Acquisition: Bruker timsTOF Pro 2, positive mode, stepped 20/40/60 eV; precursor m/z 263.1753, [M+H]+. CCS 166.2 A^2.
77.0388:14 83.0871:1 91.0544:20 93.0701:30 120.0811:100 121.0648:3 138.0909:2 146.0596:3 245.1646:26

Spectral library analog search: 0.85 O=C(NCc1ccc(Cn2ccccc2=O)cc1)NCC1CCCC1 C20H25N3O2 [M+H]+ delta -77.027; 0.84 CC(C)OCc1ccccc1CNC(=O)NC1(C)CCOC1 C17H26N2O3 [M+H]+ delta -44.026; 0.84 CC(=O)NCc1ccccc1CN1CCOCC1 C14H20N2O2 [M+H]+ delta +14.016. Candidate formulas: C15H22N2O2 (-0.4 ppm), C10H23ClN6 (+2.9 ppm), C13H21F3N2 (+8.9 ppm), C11H18N8 (+9.8 ppm); 9 CHNOPSFCl formulas within 10 ppm. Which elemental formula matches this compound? C15H22N2O2. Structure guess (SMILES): O=C(NCc1ccccc1CO)NCC1CCCC1.
